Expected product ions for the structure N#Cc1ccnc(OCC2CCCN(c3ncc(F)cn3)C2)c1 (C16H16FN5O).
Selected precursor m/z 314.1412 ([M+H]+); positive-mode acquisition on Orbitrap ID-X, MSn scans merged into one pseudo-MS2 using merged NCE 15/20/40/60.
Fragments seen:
60.0243 ... 3
81.0696 ... 3 "C6H9+"
87.0352 ... 3
98.0399 ... 6
99.0352 ... 4 "C4H4FN2+"
113.0508 ... 10
114.0461 ... 6 "C4H5FN3+"
115.0301 ... 6
126.0459 ... 7 "C5H5FN3+"
140.0617 ... 94 "C6H7FN3+"
194.1088 ... 100 "C10H13FN3+"
314.1415 ... 4 "C16H17FN5O+"
